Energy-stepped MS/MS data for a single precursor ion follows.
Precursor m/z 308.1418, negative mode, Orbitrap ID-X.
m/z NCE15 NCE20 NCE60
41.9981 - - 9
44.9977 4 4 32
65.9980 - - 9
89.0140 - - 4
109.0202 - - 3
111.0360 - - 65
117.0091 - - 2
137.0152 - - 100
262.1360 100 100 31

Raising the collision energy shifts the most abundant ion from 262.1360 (C14H17FN3O-) to 137.0152 (C6H2FN2O-).
Question: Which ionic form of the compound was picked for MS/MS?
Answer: [M+HCOO]-
Question: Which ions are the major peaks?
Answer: 262.1360 C14H17FN3O-; 137.0152 C6H2FN2O-; 111.0360 C5H4FN2-
Question: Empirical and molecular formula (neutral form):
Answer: C14H18FN3O
Question: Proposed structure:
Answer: O=C(Nc1ccc(F)nc1)N1CC2CCCC(C2)C1
